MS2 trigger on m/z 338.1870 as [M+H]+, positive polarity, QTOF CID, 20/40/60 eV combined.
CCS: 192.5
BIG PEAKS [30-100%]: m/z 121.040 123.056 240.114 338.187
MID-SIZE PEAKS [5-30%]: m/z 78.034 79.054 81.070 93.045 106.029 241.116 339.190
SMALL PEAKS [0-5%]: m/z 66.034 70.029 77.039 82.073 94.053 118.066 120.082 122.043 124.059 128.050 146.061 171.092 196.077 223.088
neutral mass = 337.1790
precursor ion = C20H24N3O2+
formula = C20H23N3O2
rdbe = 11
smiles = O=C(c1ccc(NC2CCC(O)CC2)nc1)N1CCc2ccccc21
